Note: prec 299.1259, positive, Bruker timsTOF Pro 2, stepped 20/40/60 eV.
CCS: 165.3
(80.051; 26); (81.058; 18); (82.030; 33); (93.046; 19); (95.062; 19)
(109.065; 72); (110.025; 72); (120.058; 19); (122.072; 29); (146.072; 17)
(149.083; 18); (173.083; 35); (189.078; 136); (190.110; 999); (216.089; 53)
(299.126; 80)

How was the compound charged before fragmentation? [M+H]+
Write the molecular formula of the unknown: C14H14N6O2
Annotated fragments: 216.089 C10H10N5O+; 190.110 C9H12N5+; 189.078 C9H9N4O+; 173.083 C9H9N4+; 110.025 C5H4NO2+; 82.030 C4H4NO+
Structure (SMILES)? Cc1ccc(-n2nc(C)cc2NC(=O)Cc2ccon2)nn1
Library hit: N-[3-methyl-1-(6-methylpyridazin-3-yl)-1H-pyrazol-5-yl]-2-(1,2-oxazol-3-yl)acetamide
